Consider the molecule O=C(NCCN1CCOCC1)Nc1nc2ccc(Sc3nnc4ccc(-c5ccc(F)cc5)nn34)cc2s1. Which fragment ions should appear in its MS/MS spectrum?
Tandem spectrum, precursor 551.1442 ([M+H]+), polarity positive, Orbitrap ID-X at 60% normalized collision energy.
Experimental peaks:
Product m/z  Abund  Ion
68.9793  8
70.0651  16  C4H8N+
71.0604  3  C3H7N2+
84.0808  6  C5H10N+
95.9903  5
113.0711  7  C5H9N2O+
114.0914  97  C6H12NO+
131.1180  5  C6H15N2O+
133.0450  4
150.0248  23
157.0974  100  C7H13N2O2+
173.0514  10
176.0045  3
180.9892  39  C7H5N2S2+
181.9970  5
206.9686  29  C8H3N2OS2+
215.0732  3  C11H8FN4+
245.0299  4  C11H6FN4S+
395.0551  8
421.0341  5  C19H10FN6OS2+
